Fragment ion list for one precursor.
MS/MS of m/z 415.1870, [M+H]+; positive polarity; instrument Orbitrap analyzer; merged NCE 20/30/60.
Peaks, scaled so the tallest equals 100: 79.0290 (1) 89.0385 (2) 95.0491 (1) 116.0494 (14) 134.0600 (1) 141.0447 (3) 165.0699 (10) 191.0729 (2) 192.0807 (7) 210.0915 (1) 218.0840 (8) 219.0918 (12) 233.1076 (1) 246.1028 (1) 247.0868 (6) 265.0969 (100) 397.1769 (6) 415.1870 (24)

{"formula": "C23H22N6O2", "smiles": "CN(C)C(=O)Cn1ccc(NC(=O)c2cc(-c3ccccc3)n(-c3ccccc3)n2)n1"}
